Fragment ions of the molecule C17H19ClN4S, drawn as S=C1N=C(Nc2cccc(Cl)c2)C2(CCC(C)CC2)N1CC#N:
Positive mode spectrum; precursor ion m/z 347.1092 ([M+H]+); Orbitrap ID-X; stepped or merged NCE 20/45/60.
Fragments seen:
mz,intensity,formula
347.1087,100,C17H20ClN4S+
221.0979,21,C11H15N3S+
124.1115,14,C8H14N+
95.0849,10,C7H11+
183.0947,9,C9H15N2S+
220.0901,9,C11H14N3S+
232.0886,6,C14H15ClN+
288.1263,6,C16H19ClN3+
152.0269,6,C6H6N3S+
249.1150,6,C14H18ClN2+
181.0791,5,C9H13N2S+
105.0693,4,C8H9+
